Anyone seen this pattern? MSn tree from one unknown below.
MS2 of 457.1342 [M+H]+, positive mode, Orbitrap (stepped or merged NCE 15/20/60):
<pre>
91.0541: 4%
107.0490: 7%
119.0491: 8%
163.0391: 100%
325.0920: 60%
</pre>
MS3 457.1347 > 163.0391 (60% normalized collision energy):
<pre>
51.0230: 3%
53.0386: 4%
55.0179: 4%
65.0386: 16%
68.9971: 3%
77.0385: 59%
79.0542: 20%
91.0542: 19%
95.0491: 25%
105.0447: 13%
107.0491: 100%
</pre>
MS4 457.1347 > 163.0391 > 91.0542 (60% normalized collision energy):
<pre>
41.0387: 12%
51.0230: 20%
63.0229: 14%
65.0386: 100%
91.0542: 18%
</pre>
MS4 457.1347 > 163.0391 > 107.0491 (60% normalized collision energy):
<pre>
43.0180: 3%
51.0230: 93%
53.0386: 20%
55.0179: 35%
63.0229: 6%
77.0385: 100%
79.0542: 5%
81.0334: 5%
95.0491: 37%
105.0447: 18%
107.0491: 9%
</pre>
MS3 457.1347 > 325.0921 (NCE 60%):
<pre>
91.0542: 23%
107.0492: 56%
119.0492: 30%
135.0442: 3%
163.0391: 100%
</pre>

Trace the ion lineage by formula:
C20H25O12+ -(C11H18O9)-> C9H7O3+ -(C2O2)-> C7H7O+
C20H25O12+ -(C5H8O4)-> C15H17O8+
{"formula": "C20H24O12", "class": "Coumarins and derivatives / Coumarin glycosides", "smiles": "O=c1ccc2ccc(OC3OC(COC4OCC(O)C(O)C4O)C(O)C(O)C3O)cc2o1", "reported_from": "Stellera chamaejasme"}
